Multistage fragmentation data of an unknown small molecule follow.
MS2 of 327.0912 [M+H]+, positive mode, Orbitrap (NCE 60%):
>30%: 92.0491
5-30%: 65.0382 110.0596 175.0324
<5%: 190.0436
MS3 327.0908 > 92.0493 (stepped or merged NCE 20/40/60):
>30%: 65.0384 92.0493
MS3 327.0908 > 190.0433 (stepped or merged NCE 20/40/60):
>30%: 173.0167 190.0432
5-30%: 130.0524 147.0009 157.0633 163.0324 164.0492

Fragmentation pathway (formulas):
C16H15N4O2S+ -(C10H9N3O2S)-> C6H6N+
C16H15N4O2S+ -(C7H7NO2)-> C9H8N3S+
FORMULA	C16H14N4O2S
SMILES	O=C(NCc1nccnc1-c1cccs1)OCc1cccnc1
